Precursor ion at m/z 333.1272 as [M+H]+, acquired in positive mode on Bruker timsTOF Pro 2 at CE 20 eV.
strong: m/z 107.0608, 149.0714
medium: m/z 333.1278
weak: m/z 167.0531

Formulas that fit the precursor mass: C17H20N2O3S (+1.4 ppm), C15H22F2N2S2 (+2.0 ppm), C9H24N4O5S2 (+3.3 ppm), C9H19ClF2N6O3 (+7.2 ppm), C13H26ClFO4S (-7.6 ppm); 72 CHNOPSFCl formulas within 10 ppm. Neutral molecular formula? C17H20N2O3S. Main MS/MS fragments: 167.0531 C9H11OS+; 149.0714 C8H9N2O+; 107.0608 C6H7N2+. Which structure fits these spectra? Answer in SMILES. O=C(C)Nc1ccc(NS(=O)(=O)c2c(C)cc(C)cc2C)cc1.
